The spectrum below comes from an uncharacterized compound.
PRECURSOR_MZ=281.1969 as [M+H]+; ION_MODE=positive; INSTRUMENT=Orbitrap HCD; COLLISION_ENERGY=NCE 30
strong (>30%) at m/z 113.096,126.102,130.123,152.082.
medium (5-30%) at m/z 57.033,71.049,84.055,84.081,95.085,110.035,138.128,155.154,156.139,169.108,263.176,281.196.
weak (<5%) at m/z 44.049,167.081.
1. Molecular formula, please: C14H24N4O2
2. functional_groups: urea, pyrazole
3. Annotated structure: CC(NC(=O)Nc1ccn(C(C)C)n1)C1CCCCO1
